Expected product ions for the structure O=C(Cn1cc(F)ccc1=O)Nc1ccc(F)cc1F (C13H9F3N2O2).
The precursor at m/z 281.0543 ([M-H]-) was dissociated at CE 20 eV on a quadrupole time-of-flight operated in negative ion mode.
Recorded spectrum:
ABUNDANT [> 30 %]	213.046 [C12H6FN2O-] / 241.042 [C13H6FN2O2-] / 261.048 [C13H7F2N2O2-]
LESS ABUNDANT [5–30 %]	106.029 [C6H4NO-] / 112.020 [C5H3FNO-] / 126.036 [C6H5FNO-] / 136.020 [C7H3FNO-] / 281.054 [C13H8F3N2O2-]
LOW ABUNDANCE [≤ 5 %]	185.052
